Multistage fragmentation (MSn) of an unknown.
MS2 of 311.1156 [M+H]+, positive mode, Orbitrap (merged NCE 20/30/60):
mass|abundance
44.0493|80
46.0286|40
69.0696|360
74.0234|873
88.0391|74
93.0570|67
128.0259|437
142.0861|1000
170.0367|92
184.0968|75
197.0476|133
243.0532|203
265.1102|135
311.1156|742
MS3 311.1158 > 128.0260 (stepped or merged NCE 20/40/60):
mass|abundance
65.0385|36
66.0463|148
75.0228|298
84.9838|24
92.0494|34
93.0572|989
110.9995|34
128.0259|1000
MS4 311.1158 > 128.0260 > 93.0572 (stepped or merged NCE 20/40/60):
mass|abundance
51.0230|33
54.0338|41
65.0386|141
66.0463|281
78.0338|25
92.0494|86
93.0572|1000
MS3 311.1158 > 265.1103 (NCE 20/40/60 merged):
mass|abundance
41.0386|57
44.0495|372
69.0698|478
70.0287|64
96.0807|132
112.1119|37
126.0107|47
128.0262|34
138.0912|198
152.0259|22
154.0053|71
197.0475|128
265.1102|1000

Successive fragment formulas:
C15H20ClN2O3+ -(C9H13NO3)-> C6H7ClN+ -(Cl)-> C6H7N+
C15H20ClN2O3+ -(CH2O2)-> C14H18ClN2O+
1. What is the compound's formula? C15H19ClN2O3
2. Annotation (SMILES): O=C(CC(NC1CCCC1)C(=O)O)Nc1cccc(Cl)c1
3. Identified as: 4-(3-chloroanilino)-2-(cyclopentylamino)-4-oxobutanoic acid
